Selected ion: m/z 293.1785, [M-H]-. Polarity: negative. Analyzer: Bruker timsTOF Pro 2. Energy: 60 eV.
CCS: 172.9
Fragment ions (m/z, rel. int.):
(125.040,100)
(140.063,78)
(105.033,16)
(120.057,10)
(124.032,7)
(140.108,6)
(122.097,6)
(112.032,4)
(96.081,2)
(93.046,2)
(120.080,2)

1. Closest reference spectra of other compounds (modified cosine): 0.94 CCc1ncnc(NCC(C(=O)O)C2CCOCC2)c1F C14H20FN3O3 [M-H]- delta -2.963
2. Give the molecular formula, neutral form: C15H23FN4O
3. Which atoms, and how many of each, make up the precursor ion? C15H22FN4O-
4. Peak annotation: 140.108 C8H14NO-, 140.063 C6H7FN3-, 124.032 C5H3FN3-, 122.097 C8H12N-, 120.057 C6H6N3-
5. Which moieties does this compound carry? amide; pyrimidine; aryl fluoride
6. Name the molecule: N-cyclohexyl-3-[(6-ethyl-5-fluoropyrimidin-4-yl)amino]propanamide
7. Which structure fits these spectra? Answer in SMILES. CCc1ncnc(NCCC(=O)NC2CCCCC2)c1F
